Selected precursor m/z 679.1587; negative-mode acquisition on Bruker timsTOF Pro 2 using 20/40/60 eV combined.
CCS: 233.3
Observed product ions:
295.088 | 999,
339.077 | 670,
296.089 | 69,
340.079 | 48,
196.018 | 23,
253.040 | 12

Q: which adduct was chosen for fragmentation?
[2M-H]-
Molecular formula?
C13H16N4O5S
Inferred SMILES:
Cn1ncc2cc(S(=O)(=O)N3CCOCC3CC(=O)O)cnc21
Any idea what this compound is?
2-[4-({1-methyl-1H-pyrazolo[3,4-b]pyridin-5-yl}sulfonyl)morpholin-3-yl]acetic acid
